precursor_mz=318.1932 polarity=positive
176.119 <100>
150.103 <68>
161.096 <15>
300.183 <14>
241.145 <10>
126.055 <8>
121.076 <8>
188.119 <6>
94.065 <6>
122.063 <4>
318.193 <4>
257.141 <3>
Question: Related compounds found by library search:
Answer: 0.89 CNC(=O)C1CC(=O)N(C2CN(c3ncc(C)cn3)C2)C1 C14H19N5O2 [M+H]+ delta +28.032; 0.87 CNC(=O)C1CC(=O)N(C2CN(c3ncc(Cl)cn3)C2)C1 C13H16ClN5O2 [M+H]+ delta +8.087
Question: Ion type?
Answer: [M+H]+
Question: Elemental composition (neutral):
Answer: C16H23N5O2
Question: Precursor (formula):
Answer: C16H24N5O2+
Question: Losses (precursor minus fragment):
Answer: H2O (water) to 300.183
Question: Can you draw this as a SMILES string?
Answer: CCc1cc(C)nc(N2CC(N3CC(C(=O)NC)CC3=O)C2)n1
Question: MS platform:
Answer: Bruker timsTOF Pro 2
Question: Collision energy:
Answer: 40 eV
Question: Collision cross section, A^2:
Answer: 178.1
